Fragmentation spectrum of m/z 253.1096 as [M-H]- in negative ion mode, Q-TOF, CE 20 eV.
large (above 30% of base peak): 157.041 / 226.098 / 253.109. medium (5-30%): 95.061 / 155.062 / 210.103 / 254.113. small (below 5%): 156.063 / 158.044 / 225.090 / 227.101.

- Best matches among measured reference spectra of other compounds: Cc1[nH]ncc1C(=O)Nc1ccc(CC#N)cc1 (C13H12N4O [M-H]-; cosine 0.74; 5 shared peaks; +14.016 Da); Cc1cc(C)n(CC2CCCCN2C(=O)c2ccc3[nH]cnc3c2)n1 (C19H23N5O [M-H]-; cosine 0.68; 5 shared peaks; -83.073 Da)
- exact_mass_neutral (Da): 254.1168
- Which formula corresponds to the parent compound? C14H14N4O
- Which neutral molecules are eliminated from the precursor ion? CHN (hydrogen cyanide) to 226.098; CHNO (isocyanic acid) to 210.103
- Candidate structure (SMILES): CCc1cc(C(=O)Nc2ccc(CC#N)cc2)[nH]n1
